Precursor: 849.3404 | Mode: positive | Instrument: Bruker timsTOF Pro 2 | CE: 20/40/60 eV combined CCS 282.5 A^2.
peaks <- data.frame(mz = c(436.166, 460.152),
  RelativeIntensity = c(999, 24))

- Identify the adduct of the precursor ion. [2M+Na]+
- Neutral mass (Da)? 413.1773
- Predicted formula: C22H27N3O3S
